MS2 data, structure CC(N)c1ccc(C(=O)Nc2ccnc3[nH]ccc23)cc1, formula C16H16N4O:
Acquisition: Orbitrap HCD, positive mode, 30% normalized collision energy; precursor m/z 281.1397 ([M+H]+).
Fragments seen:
135.055 999
264.113 665
148.075 214
131.049 175
132.057 26
